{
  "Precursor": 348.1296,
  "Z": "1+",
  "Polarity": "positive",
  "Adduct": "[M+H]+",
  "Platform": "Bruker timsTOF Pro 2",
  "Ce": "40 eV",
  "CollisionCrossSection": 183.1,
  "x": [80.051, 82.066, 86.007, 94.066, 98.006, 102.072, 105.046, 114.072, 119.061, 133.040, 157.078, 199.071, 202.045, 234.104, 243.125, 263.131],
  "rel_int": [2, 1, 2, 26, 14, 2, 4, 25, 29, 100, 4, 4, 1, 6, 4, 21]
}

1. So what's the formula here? C16H18FN5OS
2. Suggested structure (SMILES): Cn1cc(C#N)cc1C(=O)NCC1CC(F)CN1Cc1nccs1
